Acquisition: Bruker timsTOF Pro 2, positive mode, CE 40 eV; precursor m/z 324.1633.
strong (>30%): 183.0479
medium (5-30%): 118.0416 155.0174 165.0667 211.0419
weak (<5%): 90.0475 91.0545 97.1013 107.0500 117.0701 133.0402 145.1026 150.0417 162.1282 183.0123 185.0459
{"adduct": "[M+H]+", "formula": "C17H25NO3S", "smiles": "N1(C(=O)Cc2cccc(S(=O)(=O)CC)c2)CC(C)(C)C1(C)C", "name": "2-[3-(ethanesulfonyl)phenyl]-1-(2,2,3,3-tetramethylazetidin-1-yl)ethan-1-one"}
